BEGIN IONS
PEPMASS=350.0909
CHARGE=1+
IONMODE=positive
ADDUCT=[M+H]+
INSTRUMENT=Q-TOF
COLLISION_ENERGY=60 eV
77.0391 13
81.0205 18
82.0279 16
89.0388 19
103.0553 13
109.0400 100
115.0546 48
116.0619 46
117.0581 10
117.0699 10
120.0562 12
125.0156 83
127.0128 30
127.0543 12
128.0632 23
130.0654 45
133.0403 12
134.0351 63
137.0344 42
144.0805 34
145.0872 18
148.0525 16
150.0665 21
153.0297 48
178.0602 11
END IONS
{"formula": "C16H16ClN3O4", "smiles": "Cn1ncc(C(=O)O)c1C(=O)N1CCOC(c2ccc(Cl)cc2)C1"}
